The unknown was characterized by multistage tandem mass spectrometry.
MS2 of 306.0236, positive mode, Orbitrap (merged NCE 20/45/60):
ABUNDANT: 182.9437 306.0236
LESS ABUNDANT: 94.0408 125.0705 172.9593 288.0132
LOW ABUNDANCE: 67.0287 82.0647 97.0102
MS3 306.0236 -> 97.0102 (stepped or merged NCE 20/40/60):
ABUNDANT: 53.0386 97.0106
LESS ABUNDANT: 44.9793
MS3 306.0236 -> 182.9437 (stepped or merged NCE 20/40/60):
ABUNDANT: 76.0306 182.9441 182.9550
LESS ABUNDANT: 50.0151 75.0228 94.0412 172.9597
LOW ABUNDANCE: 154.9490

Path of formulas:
C13H13BrN3O+ -(C6H9N3)-> C7H4BrO+
{"adduct": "[M+H]+", "formula": "C13H12BrN3O", "smiles": "c1(Br)ccccc1C(=O)Nc1nc(C)cc(C)n1"}
